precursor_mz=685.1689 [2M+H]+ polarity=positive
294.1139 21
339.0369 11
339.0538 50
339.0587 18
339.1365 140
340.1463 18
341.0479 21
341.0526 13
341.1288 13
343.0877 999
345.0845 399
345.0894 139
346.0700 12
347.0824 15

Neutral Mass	342.0805
Formula	C15H19ClN2O3S
Fragments	343.0877 C15H20ClN2O3S+
Instrument	Bruker timsTOF Pro 2
Collision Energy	20 eV
Ccs	253.8
